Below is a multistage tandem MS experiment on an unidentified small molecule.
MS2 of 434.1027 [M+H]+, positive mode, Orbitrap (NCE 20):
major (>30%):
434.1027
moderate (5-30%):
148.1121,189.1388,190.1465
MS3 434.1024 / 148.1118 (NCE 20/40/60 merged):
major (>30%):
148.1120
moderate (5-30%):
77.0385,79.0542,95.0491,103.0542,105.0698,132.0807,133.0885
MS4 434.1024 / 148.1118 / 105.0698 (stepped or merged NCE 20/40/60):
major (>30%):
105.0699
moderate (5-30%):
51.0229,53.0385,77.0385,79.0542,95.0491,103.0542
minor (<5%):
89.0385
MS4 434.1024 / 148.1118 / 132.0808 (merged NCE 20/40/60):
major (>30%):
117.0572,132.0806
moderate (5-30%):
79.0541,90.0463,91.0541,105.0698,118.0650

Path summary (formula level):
C20H24N3O2S3+, minus C10H10N2O2S3 gives C10H14N+, minus C2H5N gives C8H9+
C20H24N3O2S3+, minus C10H10N2O2S3 gives C10H14N+, minus CH4 gives C9H10N+
What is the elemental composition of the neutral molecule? C20H23N3O2S3
Enter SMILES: c1ccc(C)c(C)c1N1CCN(S(=O)(=O)c2cc(-c3nc(C)cs3)cs2)CC1
Any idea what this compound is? 1-(2,3-DIMETHYLPHENYL)-4-{[4-(4-METHYL-1,3-THIAZOL-2-YL)THIOPHEN-2-YL]SULFONYL}PIPERAZINE
